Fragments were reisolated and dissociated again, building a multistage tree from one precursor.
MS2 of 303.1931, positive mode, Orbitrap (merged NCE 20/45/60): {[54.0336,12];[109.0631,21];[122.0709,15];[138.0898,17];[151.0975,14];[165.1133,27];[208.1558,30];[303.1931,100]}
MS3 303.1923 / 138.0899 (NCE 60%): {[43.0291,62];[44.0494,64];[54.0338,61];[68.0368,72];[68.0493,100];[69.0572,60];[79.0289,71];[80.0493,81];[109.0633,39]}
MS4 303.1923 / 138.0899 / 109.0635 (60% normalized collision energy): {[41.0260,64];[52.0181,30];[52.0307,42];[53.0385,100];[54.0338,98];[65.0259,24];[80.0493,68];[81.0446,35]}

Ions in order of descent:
C15H23N6O+, minus C9H13N2O gives C6H10N4+, minus CH3N gives C5H7N3+
PRECURSOR_TYPE: [M+H]+
What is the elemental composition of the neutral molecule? C15H22N6O
2D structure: Cc1oncc1CN1CCN(c2ccc(N(C)C)nn2)CC1
